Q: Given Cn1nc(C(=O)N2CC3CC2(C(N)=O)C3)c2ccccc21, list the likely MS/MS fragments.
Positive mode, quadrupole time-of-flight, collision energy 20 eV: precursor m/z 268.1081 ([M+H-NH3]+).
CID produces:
tall, above 30% of base peak: 268.1080 / 240.1135 / 159.0562
short, below 5%: 224.1178 / 199.0878
